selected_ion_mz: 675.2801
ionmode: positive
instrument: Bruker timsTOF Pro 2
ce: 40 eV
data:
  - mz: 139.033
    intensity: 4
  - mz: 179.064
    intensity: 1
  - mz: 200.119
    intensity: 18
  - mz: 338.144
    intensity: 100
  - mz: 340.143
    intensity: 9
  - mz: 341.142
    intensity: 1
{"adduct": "[2M+H]+", "neutral_mass": "337.1361", "fragments": "338.144 C18H20N5S+, 200.119 C12H14N3+, 139.033 C6H7N2S+", "formula": "C18H19N5S", "smiles": "C=CCn1c(SCc2ccnc(N)c2)nnc1-c1ccccc1C"}
